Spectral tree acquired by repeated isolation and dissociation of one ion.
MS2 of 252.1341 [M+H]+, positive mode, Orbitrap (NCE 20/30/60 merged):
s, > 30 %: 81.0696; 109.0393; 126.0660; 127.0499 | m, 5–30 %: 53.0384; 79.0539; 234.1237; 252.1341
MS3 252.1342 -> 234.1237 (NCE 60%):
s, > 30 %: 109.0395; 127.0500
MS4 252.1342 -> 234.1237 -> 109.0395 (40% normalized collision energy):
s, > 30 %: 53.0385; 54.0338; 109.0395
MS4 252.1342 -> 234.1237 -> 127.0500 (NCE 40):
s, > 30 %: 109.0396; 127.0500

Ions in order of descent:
C12H18N3O3+ -(H2O)-> C12H16N3O2+ -(C7H11NO)-> C5H5N2O+
Neutral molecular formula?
C12H17N3O3
Annotated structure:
Cc1cc(C(=O)NC2CCC(C(=O)O)CC2)n[nH]1
